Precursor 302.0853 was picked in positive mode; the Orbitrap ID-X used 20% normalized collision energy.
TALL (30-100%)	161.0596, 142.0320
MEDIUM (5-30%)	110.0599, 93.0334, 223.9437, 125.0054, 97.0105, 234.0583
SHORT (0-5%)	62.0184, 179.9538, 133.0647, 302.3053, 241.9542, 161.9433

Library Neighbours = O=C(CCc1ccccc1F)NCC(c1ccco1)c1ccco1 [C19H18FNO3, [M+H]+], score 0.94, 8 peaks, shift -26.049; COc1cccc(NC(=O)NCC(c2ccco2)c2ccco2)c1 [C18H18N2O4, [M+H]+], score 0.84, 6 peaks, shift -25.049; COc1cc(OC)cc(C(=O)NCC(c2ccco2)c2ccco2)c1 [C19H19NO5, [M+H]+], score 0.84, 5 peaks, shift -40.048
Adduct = [M+H]+
Candidate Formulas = C6H11ClF3N9 (+0.7 ppm), C13H16FNO4S (-1.3 ppm), C14H9F2N5O (+1.7 ppm), C16H15NO3S (+2.5 ppm), C13H14ClF2N3O (-4.4 ppm); 18 CHNOPSFCl formulas within 5 ppm
Formula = C16H15NO3S
Smiles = O=C(Cc1ccsc1)NCC(c1ccco1)c1ccco1
